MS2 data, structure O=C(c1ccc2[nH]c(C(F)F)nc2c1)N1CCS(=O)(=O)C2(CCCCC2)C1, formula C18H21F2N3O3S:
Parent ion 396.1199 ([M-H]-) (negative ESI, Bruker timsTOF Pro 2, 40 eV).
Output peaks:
      Mass     I(rel)        ion
================================
   147.037       0.03   C8H4FN2-
   166.035       0.02
   167.043       0.14  C8H5F2N2-
   236.064       0.03 C11H8F2N3O-
   284.121       0.06
   304.128       0.74 C16H16F2N3O-
   312.153       0.05
   330.144       0.03 C18H18F2N3O-
   332.159       0.05 C18H20F2N3O-
   376.115       0.15 C18H19FN3O3S-
   396.121       1.00 C18H20F2N3O3S-
CCS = 187.8
